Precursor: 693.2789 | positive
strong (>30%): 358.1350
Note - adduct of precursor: [2M+Na]+. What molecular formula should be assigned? C17H19F2N3O2. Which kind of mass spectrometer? Bruker timsTOF Pro 2. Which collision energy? 60 eV. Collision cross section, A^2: 254.8.
